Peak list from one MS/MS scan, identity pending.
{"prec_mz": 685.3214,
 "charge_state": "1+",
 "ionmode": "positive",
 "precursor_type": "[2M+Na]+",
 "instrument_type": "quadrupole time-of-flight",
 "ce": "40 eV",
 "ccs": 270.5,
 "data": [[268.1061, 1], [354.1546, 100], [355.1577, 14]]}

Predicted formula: C16H21N5O3
Compound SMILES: COCc1n[nH]c(C2CN(C(=O)c3coc(C)n3)CC2C2CC2)n1
